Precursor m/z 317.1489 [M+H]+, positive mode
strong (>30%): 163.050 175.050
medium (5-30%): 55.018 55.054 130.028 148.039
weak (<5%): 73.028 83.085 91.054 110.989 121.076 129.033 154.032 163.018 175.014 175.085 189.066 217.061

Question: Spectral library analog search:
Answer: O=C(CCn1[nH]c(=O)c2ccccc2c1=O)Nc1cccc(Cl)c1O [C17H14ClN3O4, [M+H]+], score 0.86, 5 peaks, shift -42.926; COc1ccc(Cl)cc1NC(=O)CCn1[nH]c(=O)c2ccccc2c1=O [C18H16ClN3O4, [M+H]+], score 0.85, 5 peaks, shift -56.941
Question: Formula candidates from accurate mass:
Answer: C13H24F3O3P (+0.3 ppm), C17H20N2O4 (-2.2 ppm), C9H22ClFN6O3 (-3.1 ppm), C10H25FN4O2S2 (+4.2 ppm); 21 CHNOPSFCl formulas within 5 ppm
Question: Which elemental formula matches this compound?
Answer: C17H20N2O4
Question: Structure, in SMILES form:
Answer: C1CCCC(OC(=O)CCn2[nH]c(=O)c3ccccc3c2=O)C1
Question: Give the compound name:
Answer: cyclohexyl 3-(1,4-dioxo-3H-phthalazin-2-yl)propanoate
Question: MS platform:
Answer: Orbitrap ID-X
Question: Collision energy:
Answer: 60% (normalized)
